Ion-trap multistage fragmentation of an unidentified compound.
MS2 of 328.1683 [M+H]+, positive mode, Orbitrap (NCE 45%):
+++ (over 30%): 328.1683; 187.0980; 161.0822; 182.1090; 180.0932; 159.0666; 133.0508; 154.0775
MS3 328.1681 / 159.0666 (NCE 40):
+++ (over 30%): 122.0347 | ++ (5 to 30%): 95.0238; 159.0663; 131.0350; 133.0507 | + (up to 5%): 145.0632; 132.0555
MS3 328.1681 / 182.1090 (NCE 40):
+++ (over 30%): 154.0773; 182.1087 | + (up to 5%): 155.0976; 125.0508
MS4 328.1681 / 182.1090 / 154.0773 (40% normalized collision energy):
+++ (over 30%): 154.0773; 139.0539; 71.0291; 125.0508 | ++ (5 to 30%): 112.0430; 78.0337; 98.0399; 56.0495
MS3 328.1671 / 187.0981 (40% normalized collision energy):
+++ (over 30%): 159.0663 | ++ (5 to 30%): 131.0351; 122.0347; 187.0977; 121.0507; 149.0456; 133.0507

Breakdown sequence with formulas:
C16H19FN7+, minus C8H12FN3 gives C8H7N4+
C16H19FN7+, minus C7H6N4 gives C9H13FN3+, minus C2H4 gives C7H9FN3+
C16H19FN7+, minus C6H8FN3 gives C10H11N4+
Formula: C16H18FN7
Smiles: C1CN(c2nccc(C#N)n2)CCN(c2ncnc(CC)c2F)C1
